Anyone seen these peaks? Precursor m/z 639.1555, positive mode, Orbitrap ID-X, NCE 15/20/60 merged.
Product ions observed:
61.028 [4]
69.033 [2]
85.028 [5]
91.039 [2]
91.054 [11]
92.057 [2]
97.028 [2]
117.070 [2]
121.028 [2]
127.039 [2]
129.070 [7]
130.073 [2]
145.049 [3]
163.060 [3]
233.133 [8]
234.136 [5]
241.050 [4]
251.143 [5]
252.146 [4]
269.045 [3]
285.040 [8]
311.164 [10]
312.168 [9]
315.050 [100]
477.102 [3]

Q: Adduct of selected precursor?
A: [M+H]+
Q: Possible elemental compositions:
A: C28H30O17 (-0.1 ppm), C31H37ClFO5PS2 (-1.6 ppm), C26H26F3N6O8P (-3.1 ppm), C18H40Cl2N4O12S2 (+3.3 ppm); 585 CHNOPSFCl formulas within 5 ppm
Q: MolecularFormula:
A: C28H30O17
Q: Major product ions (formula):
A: 315.050 C16H11O7+; 285.040 C15H9O6+; 269.045 C15H9O5+; 241.050 C14H9O4+; 145.049 C6H9O4+; 85.028 C4H5O2+; 61.028 C2H5O2+
Q: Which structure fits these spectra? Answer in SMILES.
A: O=c1c(OC2OC(CO)C(O)C(O)C2OC2OC(CO)C(O)C(O)C2O)c(-c2ccc(O)cc2)oc2cc3c(c(O)c12)OCO3
